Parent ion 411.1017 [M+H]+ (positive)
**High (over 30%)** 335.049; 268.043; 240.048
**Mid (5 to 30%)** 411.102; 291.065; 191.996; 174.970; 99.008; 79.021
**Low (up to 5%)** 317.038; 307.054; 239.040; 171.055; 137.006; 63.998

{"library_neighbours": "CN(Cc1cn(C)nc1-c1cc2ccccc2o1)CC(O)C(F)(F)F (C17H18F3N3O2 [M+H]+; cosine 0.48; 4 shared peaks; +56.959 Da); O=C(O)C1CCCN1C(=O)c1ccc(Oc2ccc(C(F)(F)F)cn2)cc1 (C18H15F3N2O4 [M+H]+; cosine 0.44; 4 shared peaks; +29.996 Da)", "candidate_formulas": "C22H20ClN2O2P (-1.6 ppm), C21H18N2O5S (+1.9 ppm), C19H23O6PS (-2.1 ppm), C12H25Cl2FN4O4S (-3.3 ppm); 120 CHNOPSFCl formulas within 5 ppm", "formula": "C21H18N2O5S", "fragments": "335.049 C18H11N2O3S+; 268.043 C15H10NO2S+; 240.048 C14H10NOS+", "rdbe": "14", "groups": "ester, methoxy, benzene ring, pyridine", "smiles": "COCCOC(=O)C1=C(N)Oc2c(c(=O)sc3ccccc23)C1c1cccnc1", "instrument": "Orbitrap ID-X", "collision_energy": "stepped or merged NCE 20/30/60"}
